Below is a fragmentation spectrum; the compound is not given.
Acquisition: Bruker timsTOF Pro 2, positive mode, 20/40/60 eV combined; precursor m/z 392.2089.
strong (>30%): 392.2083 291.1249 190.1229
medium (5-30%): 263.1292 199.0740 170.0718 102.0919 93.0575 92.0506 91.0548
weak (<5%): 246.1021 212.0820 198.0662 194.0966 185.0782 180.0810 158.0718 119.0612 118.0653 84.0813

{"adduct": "[M+H]+", "neutral_mass": "391.2008", "precursor_ion": "C22H26N5O2+", "fragments": "291.1249 C17H15N4O+, 263.1292 C16H15N4+, 190.1229 C12H16NO+, 92.0506 C6H6N+, 91.0548 C7H7+", "diagnostic_ions": "91.0548 = benzyl/tropylium", "formula": "C22H25N5O2", "rdbe": "13", "groups": "amide; alcohol; tertiary amine; benzene ring; pyridine; piperidine; pyrazole", "smiles": "O=C(Nc1cnn(Cc2ccccn2)c1)C(c1ccccc1)N1CCC(O)CC1"}
